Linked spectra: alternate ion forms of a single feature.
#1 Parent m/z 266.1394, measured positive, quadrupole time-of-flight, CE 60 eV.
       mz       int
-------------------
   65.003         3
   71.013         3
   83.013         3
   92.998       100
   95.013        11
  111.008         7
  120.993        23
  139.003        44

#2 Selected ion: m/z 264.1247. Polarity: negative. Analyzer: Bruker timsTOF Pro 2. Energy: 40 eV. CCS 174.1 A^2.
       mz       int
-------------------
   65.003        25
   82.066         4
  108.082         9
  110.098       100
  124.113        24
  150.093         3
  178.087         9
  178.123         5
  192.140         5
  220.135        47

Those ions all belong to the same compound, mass 265.1321 from 266.1394 as [M+H]+; 265.1320 from 264.1247 as [M-H]-.
Formula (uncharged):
C14H19NO4
Which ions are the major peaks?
from the [M+H]+ precursor, 139.003 C6H3O4+; 120.993 C6HO3+; 111.008 C5H3O3+; 95.013 C5H3O2+; 92.998 C5HO2+
Elucidated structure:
c1c(C(=O)O)coc1C(=O)N(CC1CC1C)C(C)C
